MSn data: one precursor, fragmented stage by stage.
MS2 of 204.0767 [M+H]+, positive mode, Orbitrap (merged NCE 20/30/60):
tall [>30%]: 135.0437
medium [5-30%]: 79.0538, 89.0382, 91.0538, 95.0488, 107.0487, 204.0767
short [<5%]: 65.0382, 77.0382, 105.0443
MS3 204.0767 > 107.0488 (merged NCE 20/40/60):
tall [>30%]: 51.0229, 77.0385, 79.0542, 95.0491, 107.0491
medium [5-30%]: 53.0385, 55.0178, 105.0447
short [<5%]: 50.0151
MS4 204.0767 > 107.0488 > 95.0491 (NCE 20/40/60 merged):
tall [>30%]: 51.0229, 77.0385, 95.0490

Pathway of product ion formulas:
C10H10N3O2+ -(C3H3N3O)-> C7H7O+ -(C)-> C6H7O+
formula	C10H9N3O2
smiles	O=C(O)c1cccc(Cn2ccnn2)c1
